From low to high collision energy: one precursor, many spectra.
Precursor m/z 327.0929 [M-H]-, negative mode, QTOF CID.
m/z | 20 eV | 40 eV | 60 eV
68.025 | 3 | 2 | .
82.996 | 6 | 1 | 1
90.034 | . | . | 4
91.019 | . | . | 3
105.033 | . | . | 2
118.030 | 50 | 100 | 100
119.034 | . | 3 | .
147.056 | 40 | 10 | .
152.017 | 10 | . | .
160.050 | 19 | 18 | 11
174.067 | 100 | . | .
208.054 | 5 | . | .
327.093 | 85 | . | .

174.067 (C9H8N3O-) rules the low-energy spectrum, and 118.030 (C7H4NO-) rules the high-energy one.
Product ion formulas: 174.067 C9H8N3O-, 160.050 C8H6N3O-, 118.030 C7H4NO-
Neutral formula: C16H16N4O2S
Connectivity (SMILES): CC(NC(=O)COc1ccccc1-c1nnc[nH]1)c1cccs1
